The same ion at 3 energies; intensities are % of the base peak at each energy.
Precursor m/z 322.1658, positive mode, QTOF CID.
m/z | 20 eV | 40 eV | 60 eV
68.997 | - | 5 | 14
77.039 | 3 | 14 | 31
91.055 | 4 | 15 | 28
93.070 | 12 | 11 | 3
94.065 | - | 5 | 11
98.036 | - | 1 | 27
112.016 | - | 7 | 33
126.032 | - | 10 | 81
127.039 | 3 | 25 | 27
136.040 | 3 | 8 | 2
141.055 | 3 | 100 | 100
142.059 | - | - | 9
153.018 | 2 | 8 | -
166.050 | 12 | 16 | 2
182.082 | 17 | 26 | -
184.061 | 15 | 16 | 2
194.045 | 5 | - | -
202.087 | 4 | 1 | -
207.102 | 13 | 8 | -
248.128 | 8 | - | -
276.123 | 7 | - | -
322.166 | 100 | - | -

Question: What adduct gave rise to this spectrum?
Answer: [M+H]+
Question: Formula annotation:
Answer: C17H23NO5
Question: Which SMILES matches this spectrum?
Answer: c1oc(C(=O)N(C)C2CC(OCC)C23CCC3)cc(=O)c1OC
